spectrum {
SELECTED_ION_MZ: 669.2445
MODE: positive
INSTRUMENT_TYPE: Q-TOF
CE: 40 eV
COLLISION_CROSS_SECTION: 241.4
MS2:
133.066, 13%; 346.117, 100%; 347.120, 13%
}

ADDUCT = [2M+Na]+
NEUTRAL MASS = 323.1270
FORMULA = C18H17N3O3
SMILES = c1cc2c(cc1Cc1noc(-c3noc4c3CCCC4)n1)CCO2
